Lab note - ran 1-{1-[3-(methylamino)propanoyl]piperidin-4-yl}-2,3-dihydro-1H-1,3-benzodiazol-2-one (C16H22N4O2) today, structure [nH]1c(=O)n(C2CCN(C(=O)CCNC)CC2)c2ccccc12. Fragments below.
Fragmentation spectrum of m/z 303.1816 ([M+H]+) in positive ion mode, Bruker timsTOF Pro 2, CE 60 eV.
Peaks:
strong: [84.082, 135.056, 173.072]
medium: [82.066, 92.051, 107.062, 119.061, 130.066, 131.071, 145.077, 158.049, 201.102]
CCS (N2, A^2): 169.6
